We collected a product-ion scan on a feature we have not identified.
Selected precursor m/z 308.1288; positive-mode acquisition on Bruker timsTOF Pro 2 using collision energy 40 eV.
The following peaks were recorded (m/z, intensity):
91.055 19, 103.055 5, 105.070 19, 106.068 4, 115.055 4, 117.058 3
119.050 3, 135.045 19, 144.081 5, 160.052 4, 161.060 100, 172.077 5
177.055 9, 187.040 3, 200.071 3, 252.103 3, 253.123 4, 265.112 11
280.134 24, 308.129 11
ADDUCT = [M+H]+
PRECURSOR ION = C19H18NO3+
FRAGMENTS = 280.134 C18H18NO2+, 265.112 C17H15NO2+, 161.060 C10H9O2+, 105.070 C8H9+, 91.055 C7H7+
NEUTRAL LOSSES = CO (carbon monoxide) to 280.134
FORMULA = C19H17NO3
RDBE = 12
SMILES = CCc1ccc(NC(=O)c2cc(=O)c3cc(C)ccc3o2)cc1
